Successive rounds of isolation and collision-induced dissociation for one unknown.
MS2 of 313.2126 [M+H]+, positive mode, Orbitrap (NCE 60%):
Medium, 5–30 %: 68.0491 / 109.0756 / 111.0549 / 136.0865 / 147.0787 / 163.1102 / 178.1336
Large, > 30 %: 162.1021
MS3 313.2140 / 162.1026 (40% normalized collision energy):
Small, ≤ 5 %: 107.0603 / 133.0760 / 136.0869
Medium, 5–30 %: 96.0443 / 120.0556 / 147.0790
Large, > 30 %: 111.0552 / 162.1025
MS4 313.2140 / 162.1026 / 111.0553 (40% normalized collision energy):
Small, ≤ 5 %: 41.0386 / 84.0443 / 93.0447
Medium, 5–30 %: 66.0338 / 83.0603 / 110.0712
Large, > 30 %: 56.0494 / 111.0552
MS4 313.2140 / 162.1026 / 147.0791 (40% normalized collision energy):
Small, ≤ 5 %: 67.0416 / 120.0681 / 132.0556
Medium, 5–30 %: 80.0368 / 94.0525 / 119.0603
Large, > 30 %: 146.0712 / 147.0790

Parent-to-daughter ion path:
C17H25N6+, minus C8H13N3 gives C9H12N3+, minus CH3 gives C8H9N3+
Q: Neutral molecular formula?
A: C17H24N6
Q: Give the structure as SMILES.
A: Cc1cnc(N2CCN(c3cc(C)nc(C(C)C)n3)CC2)nc1
